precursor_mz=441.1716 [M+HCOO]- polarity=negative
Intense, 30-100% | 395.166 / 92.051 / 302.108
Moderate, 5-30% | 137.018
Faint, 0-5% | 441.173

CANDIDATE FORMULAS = C20H24N6OS (+0.4 ppm), C19H34ClFOS2 (+2.6 ppm), C18H31Cl2FN2O2 (-3.2 ppm), C15H30FN4O3PS (-6.6 ppm), C18H31F2O3PS (+8.7 ppm); 109 CHNOPSFCl formulas within 10 ppm
FORMULA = C20H24N6OS
FRAGMENTS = 395.166 C20H23N6OS-; 302.108 C14H16N5OS-; 137.018 C6H5N2S-; 92.051 C6H6N-
SMILES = Cn1cc(-c2csc(CN3CCC(NC(=O)Nc4ccccc4)CC3)n2)cn1
INSTRUMENT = Bruker timsTOF Pro 2
COLLISION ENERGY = stepped 20/40/60 eV
CCS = 211.3
